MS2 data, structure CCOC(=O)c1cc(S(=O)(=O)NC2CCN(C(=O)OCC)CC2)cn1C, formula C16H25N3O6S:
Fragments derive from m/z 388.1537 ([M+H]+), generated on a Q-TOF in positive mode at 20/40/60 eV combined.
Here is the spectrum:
strong (>30%): 84.0818 128.0716 140.0351 156.1027 168.0664 216.0332 299.1070 342.1124
medium (5-30%): 112.1129 152.0713 245.0599 343.1774 388.1544
CCS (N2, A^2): 189.4
